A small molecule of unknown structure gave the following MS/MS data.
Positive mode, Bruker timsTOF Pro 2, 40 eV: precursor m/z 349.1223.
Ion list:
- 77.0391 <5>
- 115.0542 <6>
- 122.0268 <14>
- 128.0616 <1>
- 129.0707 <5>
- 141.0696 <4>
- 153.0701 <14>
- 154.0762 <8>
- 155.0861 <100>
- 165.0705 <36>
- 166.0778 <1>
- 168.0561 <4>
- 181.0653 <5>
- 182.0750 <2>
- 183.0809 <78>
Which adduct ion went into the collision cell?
[M+H]+
What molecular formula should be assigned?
C17H20N2O4S
Give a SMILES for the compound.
CN(CC(=O)NCc1ccccc1Oc1ccccc1)S(C)(=O)=O
